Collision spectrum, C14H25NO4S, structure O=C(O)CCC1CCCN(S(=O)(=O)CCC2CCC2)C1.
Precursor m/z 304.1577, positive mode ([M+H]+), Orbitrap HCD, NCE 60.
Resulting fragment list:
(53.0384) 2 [C4H5+]; (55.0540) 77 [C4H7+]; (62.0182) 5 [C2H6S+]; (64.0140) 4; (96.0804) 100 [C6H10N+]; (112.1117) 2 [C7H14N+]; (121.0646) 2 [C8H9O+]; (140.1067) 46 [C8H14NO+]
